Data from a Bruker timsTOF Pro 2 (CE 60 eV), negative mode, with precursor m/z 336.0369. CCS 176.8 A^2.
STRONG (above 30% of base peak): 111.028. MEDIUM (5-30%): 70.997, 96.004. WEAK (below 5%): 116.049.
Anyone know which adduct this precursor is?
[M-H]-
Provide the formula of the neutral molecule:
C15H15NO4S2
Compound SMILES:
Cc1cc(S(=O)(=O)N2c3ccccc3CC2C(=O)O)sc1C
